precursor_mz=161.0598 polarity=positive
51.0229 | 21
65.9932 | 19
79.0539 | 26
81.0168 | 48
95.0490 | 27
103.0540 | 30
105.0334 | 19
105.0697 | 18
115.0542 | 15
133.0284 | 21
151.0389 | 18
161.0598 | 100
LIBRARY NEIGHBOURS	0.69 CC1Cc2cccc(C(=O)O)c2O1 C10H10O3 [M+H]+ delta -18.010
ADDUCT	[M+H-H2O]+
CANDIDATE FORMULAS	C10H10O3 (+0.5 ppm), C8H12F2S (+1.7 ppm)
FORMULA	C10H10O3
PRECURSOR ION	C10H9O2+
SMILES	CC1COc2c(C(=O)O)cccc21
INSTRUMENT	Orbitrap ID-X, MSn scans merged into one pseudo-MS2
COLLISION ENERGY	NCE 20/40/45/60 merged
